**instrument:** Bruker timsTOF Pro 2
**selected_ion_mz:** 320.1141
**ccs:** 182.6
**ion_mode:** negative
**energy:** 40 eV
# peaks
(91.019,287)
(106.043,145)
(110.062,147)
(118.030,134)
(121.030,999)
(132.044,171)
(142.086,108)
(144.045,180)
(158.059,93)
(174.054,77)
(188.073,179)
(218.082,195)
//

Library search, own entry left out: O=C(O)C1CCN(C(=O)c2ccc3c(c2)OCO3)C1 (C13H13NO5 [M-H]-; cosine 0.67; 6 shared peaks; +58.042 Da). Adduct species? [M-H]-. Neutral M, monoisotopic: 321.1212. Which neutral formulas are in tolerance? C16H19NO6 (+0.4 ppm), C9H17ClFN9O (-4.6 ppm), C14H18F3NO4 (+8.0 ppm), C12H20F5NOS (+8.7 ppm), C12H15N7O4 (+8.8 ppm); 44 CHNOPSFCl formulas within 10 ppm. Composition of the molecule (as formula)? C16H19NO6. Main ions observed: 218.082 C12H12NO3-; 188.073 C11H10NO2-; 144.045 C9H6NO-; 121.030 C7H5O2-; 91.019 C6H3O-. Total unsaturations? 8. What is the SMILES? c1cc2c(cc1CN(CCOC)C(=O)C1CC1C(=O)O)OCO2. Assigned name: 2-{[(1,3-dioxaindan-5-yl)methyl](2-methoxyethyl)carbamoyl}cyclopropane-1-carboxylic acid.
